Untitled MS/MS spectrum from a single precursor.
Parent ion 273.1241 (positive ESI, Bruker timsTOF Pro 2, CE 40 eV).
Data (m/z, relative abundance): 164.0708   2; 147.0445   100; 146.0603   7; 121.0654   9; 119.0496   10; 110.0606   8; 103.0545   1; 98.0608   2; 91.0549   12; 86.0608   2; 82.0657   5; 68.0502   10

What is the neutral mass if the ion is [M+H]+? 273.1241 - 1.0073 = 272.1168 Da.
We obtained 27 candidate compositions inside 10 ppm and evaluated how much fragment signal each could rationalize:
C8H16N8OS +0.2 ppm, 96%
C15H16N2O3 +2.7 ppm, 100%
C10H17ClN6O +5.8 ppm, 96%
C9H17N6O2P +6.5 ppm, 100%
C8H13FN8O2 +8.4 ppm, 100%
Fragment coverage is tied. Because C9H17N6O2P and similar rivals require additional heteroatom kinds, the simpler C15H16N2O3 is chosen (+2.7 ppm; RDBE 9).
Main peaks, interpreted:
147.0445 C9H7O2+, loss of C6H10N2O
146.0603 C9H8NO+, loss of C6H9NO2
121.0654 C8H9O+, loss of C7H8N2O2
119.0496 C8H7O+, loss of C7H10N2O2
110.0606 C6H8NO+, loss of C9H9NO2
91.0549 C7H7+, loss of C8H10N2O3; benzyl/tropylium
82.0657 C5H8N+, loss of C10H9NO3
68.0502 C4H6N+, loss of C11H11NO3
Annotation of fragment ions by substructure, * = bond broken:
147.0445 *C(=O)c1ccc2c(c1)CCO2
121.0654 *c1ccc2c(c1)CCO2
119.0496 *c1ccc2c(c1)CCO2
110.0606 *Cc1c(C)noc1C
What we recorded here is N-[(3,5-dimethyl-1,2-oxazol-4-yl)methyl]-2,3-dihydro-1-benzofuran-5-carboxamide, with formula C15H16N2O3 and SMILES Cc1noc(C)c1CNC(=O)c1ccc2c(c1)CCO2.
